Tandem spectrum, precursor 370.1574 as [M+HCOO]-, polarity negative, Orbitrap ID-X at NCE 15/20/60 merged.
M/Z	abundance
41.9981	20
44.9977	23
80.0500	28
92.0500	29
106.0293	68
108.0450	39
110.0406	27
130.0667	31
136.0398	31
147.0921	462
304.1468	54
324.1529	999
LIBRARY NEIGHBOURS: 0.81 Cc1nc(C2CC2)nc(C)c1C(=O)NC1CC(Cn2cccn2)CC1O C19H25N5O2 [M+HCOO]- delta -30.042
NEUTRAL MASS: 325.1602
FORMULA: C16H21F2N3O2
SMILES: O=C(Nc1cnc2c(c1)CCCC2)N1CCC(F)(F)C(CO)C1
